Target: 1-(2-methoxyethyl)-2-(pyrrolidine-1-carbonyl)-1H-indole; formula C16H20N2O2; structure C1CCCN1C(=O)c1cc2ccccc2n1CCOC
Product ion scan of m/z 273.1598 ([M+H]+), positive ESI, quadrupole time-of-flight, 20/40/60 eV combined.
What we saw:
#M/Z Height assignment
273.160 52 C16H21N2O2+
241.134 100 C15H17N2O+
202.087 50 C12H12NO2+
174.092 9 C11H12NO+
170.061 53 C11H8NO+
142.066 17 C10H8N+
116.052 12
115.055 37 C9H7+
98.097 38
98.060 99 C5H8NO+
Collision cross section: 162.2
